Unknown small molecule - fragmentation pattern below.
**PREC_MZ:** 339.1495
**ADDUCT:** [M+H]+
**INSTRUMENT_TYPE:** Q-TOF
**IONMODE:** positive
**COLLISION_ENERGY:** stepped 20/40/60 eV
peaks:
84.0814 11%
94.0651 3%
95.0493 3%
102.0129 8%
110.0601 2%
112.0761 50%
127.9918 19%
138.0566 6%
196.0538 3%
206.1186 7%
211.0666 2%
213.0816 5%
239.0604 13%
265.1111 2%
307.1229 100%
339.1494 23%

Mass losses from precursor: CH4O (methanol) to 307.1229
Which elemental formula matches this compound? C15H22N4O3S
Propose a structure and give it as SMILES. COC1(CC(=O)N2CCC(C(=O)Nc3nncs3)CC2)CCC1
